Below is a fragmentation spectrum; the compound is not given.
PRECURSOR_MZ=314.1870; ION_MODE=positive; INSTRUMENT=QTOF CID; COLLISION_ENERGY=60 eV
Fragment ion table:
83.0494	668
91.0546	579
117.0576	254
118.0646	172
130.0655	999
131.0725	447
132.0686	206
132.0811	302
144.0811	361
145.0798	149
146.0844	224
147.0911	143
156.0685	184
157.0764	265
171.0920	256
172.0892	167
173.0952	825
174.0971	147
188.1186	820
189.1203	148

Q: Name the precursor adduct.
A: [M+H]+
Q: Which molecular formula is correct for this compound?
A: C18H23N3O2
Q: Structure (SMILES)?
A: Cc1ccccc1-c1cc(NC(=O)CC2CCOCC2)n(C)n1
